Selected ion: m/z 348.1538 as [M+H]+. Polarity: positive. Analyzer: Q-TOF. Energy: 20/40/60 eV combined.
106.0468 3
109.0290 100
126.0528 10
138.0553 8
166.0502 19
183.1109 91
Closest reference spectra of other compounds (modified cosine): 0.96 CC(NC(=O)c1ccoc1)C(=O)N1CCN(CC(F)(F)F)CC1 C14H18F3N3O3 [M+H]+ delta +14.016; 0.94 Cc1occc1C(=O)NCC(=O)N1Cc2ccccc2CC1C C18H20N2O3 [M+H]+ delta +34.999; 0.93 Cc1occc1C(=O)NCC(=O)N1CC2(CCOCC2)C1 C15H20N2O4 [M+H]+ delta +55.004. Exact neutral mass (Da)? 347.1457. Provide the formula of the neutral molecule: C15H20F3N3O3. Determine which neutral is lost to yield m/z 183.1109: C8H7NO3. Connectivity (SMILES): Cc1occc1C(=O)NCC(=O)N1CCN(CC(F)(F)F)C(C)C1.
